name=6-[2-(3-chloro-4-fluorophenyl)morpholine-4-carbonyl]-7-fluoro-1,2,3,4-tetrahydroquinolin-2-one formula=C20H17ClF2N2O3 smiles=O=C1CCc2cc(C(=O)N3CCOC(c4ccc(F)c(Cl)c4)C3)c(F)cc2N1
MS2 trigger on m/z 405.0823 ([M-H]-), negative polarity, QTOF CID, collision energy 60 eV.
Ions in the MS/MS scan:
mass 134.042, y 10 / mass 135.049, y 23 / mass 136.056, y 6 / mass 142.030, y 11 / mass 144.046, y 11 / mass 162.036, y 22 / mass 163.044, y 100 / mass 171.001, y 4 / mass 189.046, y 8 / mass 403.064, y 5 / mass 405.083, y 6
CCS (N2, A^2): 202.0
